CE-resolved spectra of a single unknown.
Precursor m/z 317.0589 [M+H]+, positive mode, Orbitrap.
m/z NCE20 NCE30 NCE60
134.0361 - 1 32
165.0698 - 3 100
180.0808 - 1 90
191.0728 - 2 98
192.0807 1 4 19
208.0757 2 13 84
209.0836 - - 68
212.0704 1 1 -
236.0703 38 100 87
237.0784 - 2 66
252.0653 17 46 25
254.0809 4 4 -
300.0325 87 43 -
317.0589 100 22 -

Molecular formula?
C15H12N2O4S
Propose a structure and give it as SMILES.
NS(=O)(=O)c1ccc(Nc2cc(=O)oc3ccccc23)cc1
Which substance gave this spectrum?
4-[(2-oxochromen-4-yl)amino]benzenesulfonamide
